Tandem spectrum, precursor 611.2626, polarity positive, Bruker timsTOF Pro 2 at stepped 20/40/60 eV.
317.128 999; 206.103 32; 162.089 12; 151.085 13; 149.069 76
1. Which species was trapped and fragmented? [2M+Na]+
2. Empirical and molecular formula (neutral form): C15H19FN2O3
3. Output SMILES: CC(Oc1ccc(F)cc1)C(=O)N1CCCC(C(N)=O)C1
